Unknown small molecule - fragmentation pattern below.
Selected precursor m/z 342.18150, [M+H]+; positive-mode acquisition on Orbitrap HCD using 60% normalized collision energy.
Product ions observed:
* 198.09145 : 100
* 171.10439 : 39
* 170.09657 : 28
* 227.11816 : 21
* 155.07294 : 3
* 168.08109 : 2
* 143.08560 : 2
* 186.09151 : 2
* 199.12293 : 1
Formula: C19H23N3O3
Smiles: c1ccc2nc(CC)c(C)c(C(=O)NCC(=O)N3CCOCC3)c2c1
